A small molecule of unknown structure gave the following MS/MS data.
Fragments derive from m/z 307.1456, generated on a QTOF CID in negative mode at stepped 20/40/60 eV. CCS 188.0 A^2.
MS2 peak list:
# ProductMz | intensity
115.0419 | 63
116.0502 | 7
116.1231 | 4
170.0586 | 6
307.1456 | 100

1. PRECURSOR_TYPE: [M-H]-
2. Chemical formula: C19H20N2O2
3. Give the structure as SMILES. O=C(c1ccc2cc[nH]c2c1)N(Cc1ccco1)C1CCCC1
